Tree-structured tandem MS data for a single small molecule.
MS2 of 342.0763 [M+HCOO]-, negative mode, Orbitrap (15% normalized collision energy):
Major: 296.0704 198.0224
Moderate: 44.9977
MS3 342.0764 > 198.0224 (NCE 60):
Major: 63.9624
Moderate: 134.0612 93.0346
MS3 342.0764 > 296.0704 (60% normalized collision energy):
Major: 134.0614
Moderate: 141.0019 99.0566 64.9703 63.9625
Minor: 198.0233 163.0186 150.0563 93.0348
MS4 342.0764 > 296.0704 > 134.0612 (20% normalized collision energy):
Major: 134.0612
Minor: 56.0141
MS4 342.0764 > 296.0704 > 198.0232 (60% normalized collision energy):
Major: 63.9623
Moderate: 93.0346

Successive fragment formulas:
C13H16N3O6S- -(C5H8N2O3)-> C8H8NO3S-
C13H16N3O6S- -(CH2O2)-> C12H14N3O4S- -(C4H6N2O3S)-> C8H8NO-
C13H16N3O6S- -(CH2O2)-> C12H14N3O4S- -(C4H6N2O)-> C8H8NO3S-
1. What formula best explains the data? C12H15N3O4S
2. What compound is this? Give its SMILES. C(=O)(NC)c1cccc(S(=O)(=O)N2CCNC(=O)C2)c1
